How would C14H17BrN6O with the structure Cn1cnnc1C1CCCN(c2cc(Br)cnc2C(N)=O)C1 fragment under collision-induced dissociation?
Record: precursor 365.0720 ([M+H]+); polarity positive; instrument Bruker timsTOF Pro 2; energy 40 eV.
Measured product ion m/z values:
84.0553 4 C3H6N3+
110.0718 100 C5H8N3+
136.0874 38 C7H10N3+
150.1029 9 C8H12N3+
237.0020 3 C10H10BrN2+
246.9877 10 C11H8BrN2+
264.9966 8 C11H10BrN2O+
292.0195 4 C11H11BrN5+
320.0509 13 C13H15BrN5+
330.0343 4 C14H13BrN5+
348.0451 31 C14H15BrN5O+
CCS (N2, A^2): 173.2
